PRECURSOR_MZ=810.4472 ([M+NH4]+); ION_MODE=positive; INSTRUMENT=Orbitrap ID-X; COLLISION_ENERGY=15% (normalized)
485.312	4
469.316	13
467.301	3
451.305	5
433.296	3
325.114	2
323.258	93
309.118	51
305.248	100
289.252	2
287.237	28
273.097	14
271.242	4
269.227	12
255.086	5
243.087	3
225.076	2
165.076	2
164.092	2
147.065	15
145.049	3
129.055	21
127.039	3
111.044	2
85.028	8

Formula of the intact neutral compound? C38H64O17. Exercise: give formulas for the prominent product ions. 323.258 C20H35O3+, 309.118 C12H21O9+, 305.248 C20H33O2+, 287.237 C20H31O+, 129.055 C6H9O3+. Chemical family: Terpene glycosides. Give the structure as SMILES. CC1OC(OC2C(CO)OC(OC3CCC4(C)C5CCC(C)(C(CO)OC6OC(CO)C(O)C(O)C6O)CC5=CCC4C3(C)C)C(O)C2O)C(O)C(O)C1O.
